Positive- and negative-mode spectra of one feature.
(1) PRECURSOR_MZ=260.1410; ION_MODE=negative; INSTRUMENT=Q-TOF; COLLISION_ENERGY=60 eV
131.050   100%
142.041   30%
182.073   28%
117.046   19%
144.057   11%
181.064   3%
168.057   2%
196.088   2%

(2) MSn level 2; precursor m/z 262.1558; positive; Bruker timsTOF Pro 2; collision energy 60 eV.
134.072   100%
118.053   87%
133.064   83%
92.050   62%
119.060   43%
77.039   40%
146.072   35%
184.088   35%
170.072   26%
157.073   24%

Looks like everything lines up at 261.1483 from 260.1410 as [M-H]-, 261.1485 from 262.1558 as [M+H]+ neutral.
FORMULA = C14H19N3O2
FRAGMENTS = from the [M-H]- precursor, 182.073 C11H8N3-, 144.057 C8H6N3-, 117.046 C7H5N2-
SMILES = COC1(CNc2nc3ccccc3[nH]2)CCOCC1
